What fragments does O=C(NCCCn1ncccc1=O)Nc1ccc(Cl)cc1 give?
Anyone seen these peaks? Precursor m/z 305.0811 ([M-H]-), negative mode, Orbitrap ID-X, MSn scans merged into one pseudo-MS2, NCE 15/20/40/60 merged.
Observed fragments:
HIGH, > 30 %:
126.011 [C6H5ClN-]
MID, 5–30 %:
41.003 [C2HO-],41.998 [CNO-],95.025 [C4H3N2O-],305.080 [C14H14ClN4O2-]
LOW, ≤ 5 %:
52.019 [C3H2N-],152.082 [C7H10N3O-],178.061,209.048
